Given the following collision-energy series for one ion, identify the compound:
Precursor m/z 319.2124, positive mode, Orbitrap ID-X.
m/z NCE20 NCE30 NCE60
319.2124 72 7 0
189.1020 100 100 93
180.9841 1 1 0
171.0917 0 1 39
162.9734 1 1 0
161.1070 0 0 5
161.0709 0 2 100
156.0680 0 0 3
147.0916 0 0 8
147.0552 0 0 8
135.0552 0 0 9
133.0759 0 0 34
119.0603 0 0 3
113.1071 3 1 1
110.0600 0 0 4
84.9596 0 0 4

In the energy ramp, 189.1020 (C11H13N2O+) starts as the base peak and 161.0709 (C9H9N2O+) ends as it.
- Fragmented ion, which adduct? [M+H]+
- Peak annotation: 189.1020 C11H13N2O+; 171.0917 C11H11N2+; 161.0709 C9H9N2O+; 133.0759 C8H9N2+
- What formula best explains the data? C17H26N4O2
- Molecular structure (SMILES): O=C(c1cccnc1N1CCCCC1)N1CCN(CCO)CC1
